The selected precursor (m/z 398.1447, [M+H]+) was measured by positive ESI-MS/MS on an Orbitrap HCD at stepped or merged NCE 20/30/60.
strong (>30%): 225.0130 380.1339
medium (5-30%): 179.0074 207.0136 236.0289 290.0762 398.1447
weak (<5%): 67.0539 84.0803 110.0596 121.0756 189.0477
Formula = C20H20FN5OS
Groups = amide; aniline nitrogen; pyridine; pyrrolidine; thiazole; aryl fluoride
Smiles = Cc1cccc(NCC2CCCN2C(=O)c2csc(-c3ncccc3F)n2)n1
